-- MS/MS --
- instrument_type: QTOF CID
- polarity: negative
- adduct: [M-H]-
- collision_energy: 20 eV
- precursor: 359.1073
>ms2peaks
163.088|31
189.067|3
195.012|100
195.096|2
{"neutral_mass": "360.1144", "formula": "C18H20N2O4S", "fragments": "195.012 C9H7O3S-, 163.088 C9H11N2O-", "rdbe": "10", "groups": "amide; sulfone; benzene ring", "smiles": "CCNC(=O)c1cccc(NC(=O)c2ccccc2S(=O)(=O)CC)c1"}
